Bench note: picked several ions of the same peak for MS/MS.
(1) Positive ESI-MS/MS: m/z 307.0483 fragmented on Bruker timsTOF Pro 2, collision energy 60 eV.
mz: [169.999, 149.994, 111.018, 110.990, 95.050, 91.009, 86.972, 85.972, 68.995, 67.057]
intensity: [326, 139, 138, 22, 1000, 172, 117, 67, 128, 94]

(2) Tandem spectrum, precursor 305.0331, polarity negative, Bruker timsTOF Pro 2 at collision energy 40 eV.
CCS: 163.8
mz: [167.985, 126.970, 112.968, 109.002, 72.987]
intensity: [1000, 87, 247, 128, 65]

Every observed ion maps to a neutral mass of 306.0410 from 307.0483 as [M+H]+; 306.0404 from 305.0331 as [M-H]-.
- State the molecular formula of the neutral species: C10H9F3N4O2S
- Key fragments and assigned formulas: from the [M+H]+ precursor, 169.999 C3H3F3N3S+, 149.994 C3H2F2N3S+, 95.050 C6H7O+, 68.995 CF3+
- Propose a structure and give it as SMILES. CC(NC(=O)Nc1nnc(C(F)(F)F)s1)c1ccco1
